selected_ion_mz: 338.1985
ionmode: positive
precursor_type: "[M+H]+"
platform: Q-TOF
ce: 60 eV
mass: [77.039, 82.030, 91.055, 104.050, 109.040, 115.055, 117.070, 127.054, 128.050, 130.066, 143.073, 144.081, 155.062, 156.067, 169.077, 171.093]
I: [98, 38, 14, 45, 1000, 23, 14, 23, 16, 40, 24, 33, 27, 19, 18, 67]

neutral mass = 337.1903
formula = C19H23N5O
diagnostic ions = 77.039 = phenyl
smiles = Cc1c(C(=O)NCCc2cnn(-c3ccccc3)c2)cnn1C(C)C
